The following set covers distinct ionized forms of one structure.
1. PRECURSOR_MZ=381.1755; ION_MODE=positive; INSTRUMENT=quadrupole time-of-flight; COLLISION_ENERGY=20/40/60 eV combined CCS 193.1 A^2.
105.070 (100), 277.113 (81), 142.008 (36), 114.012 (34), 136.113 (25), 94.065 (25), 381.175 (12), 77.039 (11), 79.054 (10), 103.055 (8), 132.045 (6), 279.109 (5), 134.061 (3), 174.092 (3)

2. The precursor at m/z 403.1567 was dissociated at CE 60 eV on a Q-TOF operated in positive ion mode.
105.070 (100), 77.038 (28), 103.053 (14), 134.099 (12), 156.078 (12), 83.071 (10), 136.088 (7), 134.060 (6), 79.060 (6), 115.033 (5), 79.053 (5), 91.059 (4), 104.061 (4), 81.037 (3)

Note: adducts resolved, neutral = 380.1682 from 381.1755 as [M+H]+, 380.1675 from 403.1567 as [M+Na]+.
Question: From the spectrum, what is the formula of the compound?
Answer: C21H24N4OS
Question: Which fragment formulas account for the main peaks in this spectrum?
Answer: from the [M+H]+ precursor, 277.113 C13H17N4OS+; 142.008 C4H4N3OS+; 136.113 C9H14N+; 114.012 C3H4N3S+; 105.070 C8H9+
Question: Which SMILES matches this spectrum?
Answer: n1ncn(C(C)c2ccccc2)c1SCC(=O)N(c1ccccc1)C(C)C
Question: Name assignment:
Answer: N-phenyl-2-{[4-(1-phenylethyl)-4H-1,2,4-triazol-3-yl]sulfanyl}-N-(propan-2-yl)acetamide
